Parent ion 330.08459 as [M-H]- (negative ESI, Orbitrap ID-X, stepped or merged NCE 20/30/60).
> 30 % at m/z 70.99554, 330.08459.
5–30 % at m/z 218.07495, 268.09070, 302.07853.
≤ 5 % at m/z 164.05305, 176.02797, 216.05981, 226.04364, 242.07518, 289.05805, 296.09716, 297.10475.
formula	C15H17N5S2
smiles	Cc1nnsc1CNc1ncnc2sc3c(c12)CCC(C)C3
